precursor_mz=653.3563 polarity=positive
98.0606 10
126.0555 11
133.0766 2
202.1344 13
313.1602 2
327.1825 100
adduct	[2M+H]+
neutral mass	326.1743
formula	C18H22N4O2
fragments	327.1825 C18H23N4O2+, 202.1344 C12H16N3+, 126.0555 C6H8NO2+
groups	amide, lactam, pyridine, piperidine
smiles	O=C1CCCN1CC(=O)N1CCCC(c2c[nH]c3ncccc23)C1
instrument	Bruker timsTOF Pro 2
collision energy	stepped 20/40/60 eV
ccs	240.5
